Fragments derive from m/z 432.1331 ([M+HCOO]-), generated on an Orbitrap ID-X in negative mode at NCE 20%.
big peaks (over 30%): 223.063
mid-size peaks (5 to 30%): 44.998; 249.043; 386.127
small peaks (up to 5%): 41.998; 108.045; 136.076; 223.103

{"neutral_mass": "387.1350", "precursor_ion": "C21H23ClN3O5-", "fragments": "386.127 C20H21ClN3O3-, 249.043 C12H10ClN2O2-", "neutral_losses": "CH2O2 (formic acid from the adduct) to 386.127", "diagnostic_ions": "41.998 = cyanate", "formula": "C20H22ClN3O3", "rdbe": "11", "groups": "lactam, urea, benzene ring, aryl chloride", "smiles": "CCOc1ccccc1NC(=O)NCC1CC(=O)N(c2ccc(Cl)cc2)C1"}
